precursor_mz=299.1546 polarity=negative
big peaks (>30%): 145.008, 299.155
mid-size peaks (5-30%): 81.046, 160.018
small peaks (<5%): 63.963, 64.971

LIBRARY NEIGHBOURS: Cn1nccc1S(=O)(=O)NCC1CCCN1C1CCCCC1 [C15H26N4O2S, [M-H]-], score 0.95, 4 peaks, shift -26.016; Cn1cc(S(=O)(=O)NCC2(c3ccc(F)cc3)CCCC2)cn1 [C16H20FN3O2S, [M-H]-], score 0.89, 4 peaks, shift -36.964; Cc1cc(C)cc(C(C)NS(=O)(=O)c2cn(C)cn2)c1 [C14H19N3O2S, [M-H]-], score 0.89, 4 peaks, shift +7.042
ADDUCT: [M-H]-
CANDIDATE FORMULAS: C13H24N4O2S (-0.4 ppm), C13H21F5N2 (-2.0 ppm), C15H25ClN2O2 (+4.7 ppm), C8H22ClFN8O (+9.9 ppm); 21 CHNOPSFCl formulas within 10 ppm
FORMULA: C13H24N4O2S
FRAGMENTS: 160.018 C4H6N3O2S-, 145.008 C4H5N2O2S-, 81.046 C4H5N2-
RDBE: 4
SMILES: c1cnn(C)c1S(=O)(=O)NCCN1CCCC(C)(C)C1
INSTRUMENT: Bruker timsTOF Pro 2
COLLISION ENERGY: 40 eV
CCS: 174.0
